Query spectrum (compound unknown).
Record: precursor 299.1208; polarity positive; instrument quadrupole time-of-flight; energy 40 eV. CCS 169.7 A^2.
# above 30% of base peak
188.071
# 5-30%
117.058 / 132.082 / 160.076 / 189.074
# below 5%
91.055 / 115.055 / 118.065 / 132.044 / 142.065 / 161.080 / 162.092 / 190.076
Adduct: [M+H]+
Formula: C14H16F2N2O3
Smiles: CN1C(=O)CCc2cc(C(=O)NCC(O)C(F)F)ccc21
